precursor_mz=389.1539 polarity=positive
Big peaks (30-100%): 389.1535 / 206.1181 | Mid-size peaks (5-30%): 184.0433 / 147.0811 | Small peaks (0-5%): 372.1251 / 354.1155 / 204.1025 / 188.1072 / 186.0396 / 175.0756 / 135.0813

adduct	[M+H]+
formula	C20H24N2O4S
fragments	206.1181 C12H16NO2+, 184.0433 C8H10NO2S+, 175.0756 C11H11O2+, 147.0811 C10H11O+
smiles	CC(c1ccc(S(N)(=O)=O)cc1)N(C)C(=O)COc1ccc2c(c1)CCC2
instrument	Bruker timsTOF Pro 2
collision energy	20 eV
ccs	205.3
